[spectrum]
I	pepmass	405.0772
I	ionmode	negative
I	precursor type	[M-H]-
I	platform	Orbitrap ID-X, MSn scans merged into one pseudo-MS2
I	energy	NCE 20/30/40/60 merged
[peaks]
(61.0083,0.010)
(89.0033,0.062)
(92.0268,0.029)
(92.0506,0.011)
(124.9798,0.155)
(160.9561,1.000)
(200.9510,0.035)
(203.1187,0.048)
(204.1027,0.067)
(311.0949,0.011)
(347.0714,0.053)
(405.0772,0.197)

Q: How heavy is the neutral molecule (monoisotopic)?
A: 406.0851
Q: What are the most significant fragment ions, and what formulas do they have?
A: 347.0714 C18H17Cl2N2O-, 203.1187 C12H15N2O-, 160.9561 C6H3Cl2O-, 124.9798 C6H2ClO-, 89.0033 C6HO-
Q: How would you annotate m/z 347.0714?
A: C18H17Cl2N2O-
Q: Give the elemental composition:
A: C20H20Cl2N2O3
Q: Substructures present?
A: amide, benzene ring, piperidine, aryl chloride
Q: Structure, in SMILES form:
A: O=C(COc1ccc(Cl)cc1Cl)Nc1ccc(C(=O)N2CCCCC2)cc1
